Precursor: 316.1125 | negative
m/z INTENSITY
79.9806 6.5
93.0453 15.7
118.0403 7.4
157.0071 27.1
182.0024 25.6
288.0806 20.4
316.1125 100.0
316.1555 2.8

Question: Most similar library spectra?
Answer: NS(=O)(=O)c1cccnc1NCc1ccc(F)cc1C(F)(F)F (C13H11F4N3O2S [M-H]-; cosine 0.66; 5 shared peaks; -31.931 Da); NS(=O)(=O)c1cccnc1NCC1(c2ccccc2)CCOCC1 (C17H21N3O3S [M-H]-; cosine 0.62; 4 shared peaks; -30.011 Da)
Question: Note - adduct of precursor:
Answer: [M-H]-
Question: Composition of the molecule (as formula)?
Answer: C16H19N3O2S
Question: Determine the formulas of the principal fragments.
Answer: 288.0806 C14H14N3O2S-; 157.0071 C5H5N2O2S-; 93.0453 C5H5N2-
Question: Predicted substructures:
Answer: sulfonamide; benzene ring; pyridine
Question: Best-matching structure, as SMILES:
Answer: c1cccc(C2(CNc3ncccc3S(N)(=O)=O)CCC2)c1
Question: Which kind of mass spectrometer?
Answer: Orbitrap ID-X
Question: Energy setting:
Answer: merged NCE 20/45/60
